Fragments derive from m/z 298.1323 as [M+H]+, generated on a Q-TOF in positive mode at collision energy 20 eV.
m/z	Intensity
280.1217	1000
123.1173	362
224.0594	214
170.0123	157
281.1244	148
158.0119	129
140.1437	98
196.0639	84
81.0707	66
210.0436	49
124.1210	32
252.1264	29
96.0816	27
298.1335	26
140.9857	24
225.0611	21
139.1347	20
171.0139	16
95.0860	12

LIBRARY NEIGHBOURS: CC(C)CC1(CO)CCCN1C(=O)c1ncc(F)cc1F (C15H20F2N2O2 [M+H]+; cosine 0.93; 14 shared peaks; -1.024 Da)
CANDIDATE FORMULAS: C14H20ClN3O2 (+2.1 ppm), C13H20N3O3P (+2.7 ppm), C12H16F5N3 (-4.8 ppm); 28 CHNOPSFCl formulas within 10 ppm
FORMULA: C14H20ClN3O2
FRAGMENTS: 280.1217 C14H19ClN3O+, 224.0594 C10H11ClN3O+, 196.0639 C9H11ClN3+, 170.0123 C6H5ClN3O+, 158.0119 C5H5ClN3O+, 140.1437 C9H18N+, 123.1173 C9H15+, 81.0707 C6H9+
GROUPS: amide; alcohol; pyrrolidine; pyrimidine; aryl chloride
NAME: [1-(5-chloropyrimidine-4-carbonyl)-2-(2-methylpropyl)pyrrolidin-2-yl]methanol
SMILES: CC(C)CC1(CO)CCCN1C(=O)c1ncncc1Cl
